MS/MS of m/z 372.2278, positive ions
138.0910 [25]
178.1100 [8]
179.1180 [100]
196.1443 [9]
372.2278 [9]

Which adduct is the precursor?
[M+H]+
If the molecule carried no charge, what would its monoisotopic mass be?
371.2209
Which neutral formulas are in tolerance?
C21H29N3O3 (-1.0 ppm), C13H31ClFN7O2 (-1.8 ppm), C16H32F3N3OS (-3.5 ppm), C15H35Cl2N5O (-3.6 ppm); 20 CHNOPSFCl formulas within 5 ppm
Which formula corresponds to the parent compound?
C21H29N3O3
Fragment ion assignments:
196.1443 C10H18N3O+, 179.1180 C10H15N2O+, 138.0910 C8H12NO+
Can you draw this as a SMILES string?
Cc1nc2c(n1CCO)CCC(NC(=O)Cc1cccc(OC(C)C)c1)C2
Instrument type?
Orbitrap ID-X
CE:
NCE 45%
